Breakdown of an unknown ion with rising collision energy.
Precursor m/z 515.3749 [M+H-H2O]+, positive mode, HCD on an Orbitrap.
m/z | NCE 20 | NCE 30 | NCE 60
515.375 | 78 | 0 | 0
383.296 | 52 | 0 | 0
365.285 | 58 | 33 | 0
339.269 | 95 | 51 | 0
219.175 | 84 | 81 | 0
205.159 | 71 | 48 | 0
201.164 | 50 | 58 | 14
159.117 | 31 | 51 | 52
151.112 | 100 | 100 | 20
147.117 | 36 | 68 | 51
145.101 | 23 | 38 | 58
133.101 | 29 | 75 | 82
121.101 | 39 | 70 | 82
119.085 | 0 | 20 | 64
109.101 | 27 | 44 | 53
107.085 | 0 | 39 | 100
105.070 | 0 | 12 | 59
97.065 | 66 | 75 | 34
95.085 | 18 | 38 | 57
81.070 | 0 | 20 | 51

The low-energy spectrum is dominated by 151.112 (C10H15O+), the high-energy spectrum by 107.085 (C8H11+).
Formula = C32H52O6
Smiles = CC(=O)OC(C(O)CC(C)C1=C2CC(O)C3C4(C)CCC(=O)C(C)(C)C4CCC3(C)C2(C)CC1)C(C)(C)O
Name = alisol A 24-acetate
